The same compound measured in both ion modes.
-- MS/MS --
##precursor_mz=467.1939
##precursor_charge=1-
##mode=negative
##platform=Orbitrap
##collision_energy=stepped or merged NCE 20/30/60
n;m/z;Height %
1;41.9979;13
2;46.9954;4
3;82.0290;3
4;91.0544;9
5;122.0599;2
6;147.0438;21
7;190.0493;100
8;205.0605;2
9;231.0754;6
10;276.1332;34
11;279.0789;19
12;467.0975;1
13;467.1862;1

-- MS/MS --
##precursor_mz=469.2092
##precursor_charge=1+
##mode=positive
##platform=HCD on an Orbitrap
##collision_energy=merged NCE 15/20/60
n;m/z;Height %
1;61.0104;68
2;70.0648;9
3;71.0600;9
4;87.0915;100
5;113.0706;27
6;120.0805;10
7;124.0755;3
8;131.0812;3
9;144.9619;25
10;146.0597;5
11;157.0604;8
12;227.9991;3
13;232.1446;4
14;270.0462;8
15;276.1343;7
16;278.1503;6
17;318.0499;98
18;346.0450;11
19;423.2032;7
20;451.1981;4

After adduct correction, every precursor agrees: 468.2012 from 467.1939 as [M-H]-, 468.2019 from 469.2092 as [M+H]+.
{"formula": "C24H28N4O6", "fragments": "from the [M-H]- precursor, 190.0493 C8H6N4O2-, 147.0438 C7H5N3O-, 41.9979 CNO-", "smiles": "O=C(O)C(Cc1ccccc1)NC(=O)N1CCN(C(=O)NC(Cc2ccccc2)C(=O)O)CC1"}
